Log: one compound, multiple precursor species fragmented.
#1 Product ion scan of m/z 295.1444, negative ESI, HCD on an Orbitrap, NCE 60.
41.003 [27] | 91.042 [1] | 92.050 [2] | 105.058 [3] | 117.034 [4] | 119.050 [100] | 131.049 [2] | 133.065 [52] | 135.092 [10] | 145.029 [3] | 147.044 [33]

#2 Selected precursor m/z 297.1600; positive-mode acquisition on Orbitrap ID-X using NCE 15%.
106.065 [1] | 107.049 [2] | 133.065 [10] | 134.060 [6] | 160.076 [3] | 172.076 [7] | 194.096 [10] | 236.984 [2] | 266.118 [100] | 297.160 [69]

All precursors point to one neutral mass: 296.1517 from 295.1444 as [M-H]-, 296.1527 from 297.1600 as [M+H]+.
1. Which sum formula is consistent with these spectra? C18H20N2O2
2. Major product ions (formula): from the [M+H]+ precursor, 266.118 C17H16NO2+; 194.096 C14H12N+; 172.076 C11H10NO+; 134.060 C8H8NO+; 133.065 C9H9O+
3. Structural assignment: CNCc1cccc(NC(=O)C2COc3ccccc3C2)c1
